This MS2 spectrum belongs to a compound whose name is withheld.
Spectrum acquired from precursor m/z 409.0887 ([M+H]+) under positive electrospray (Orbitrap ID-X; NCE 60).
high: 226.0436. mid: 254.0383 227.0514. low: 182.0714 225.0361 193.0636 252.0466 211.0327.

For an [M+H]+ ion, the uncharged species has mass 409.0887 - 1.0073 = 408.0814 Da.
Formula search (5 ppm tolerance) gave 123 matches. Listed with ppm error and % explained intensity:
C18H20N2O5S2 +0.1 ppm, 100%
C16H14F2N6O3S -0.5 ppm, 100%
C21H17ClN4OS +0.6 ppm, 100%
C13H13ClN10O4 +1.1 ppm, 100%
C12H13N10O5P +1.5 ppm, 100%
Tied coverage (C21H17ClN4OS / C18H20N2O5S2). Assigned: C21H17ClN4OS | +0.6 ppm | RDBE 15
Observed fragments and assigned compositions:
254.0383 C13H8N3OS+, loss of C8H10ClN
226.0436 C12H8N3S+, loss of C9H10ClNO
This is 3-amino-N-[2-(4-chlorophenyl)ethyl]-6-pyridin-4-ylthieno[2,3-b]pyridine-2-carboxamide (C21H17ClN4OS): Nc1c(C(=O)NCCc2ccc(Cl)cc2)sc2nc(-c3ccncc3)ccc12
